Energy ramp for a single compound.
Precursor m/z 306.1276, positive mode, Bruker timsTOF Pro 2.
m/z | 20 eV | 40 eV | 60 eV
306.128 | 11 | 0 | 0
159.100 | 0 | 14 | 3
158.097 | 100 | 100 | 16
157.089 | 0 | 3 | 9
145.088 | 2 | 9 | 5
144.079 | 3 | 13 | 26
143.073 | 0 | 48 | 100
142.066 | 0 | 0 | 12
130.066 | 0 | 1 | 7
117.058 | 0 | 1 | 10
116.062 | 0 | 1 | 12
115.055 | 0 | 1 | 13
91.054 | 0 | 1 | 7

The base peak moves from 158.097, C11H12N+, at the lowest energy to 143.073, C10H9N+, at the highest.
What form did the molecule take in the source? [M+H]+
Top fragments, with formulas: 158.097 C11H12N+; 143.073 C10H9N+; 142.066 C10H8N+; 117.058 C8H7N+; 115.055 C9H7+
Q: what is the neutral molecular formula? C15H19N3O2S
2D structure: O=S(=O)(CCCC#N)NCCc1c[nH]c2c(C)cccc12
Name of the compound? 3-cyano-N-[2-(7-methyl-1H-indol-3-yl)ethyl]propane-1-sulfonamide
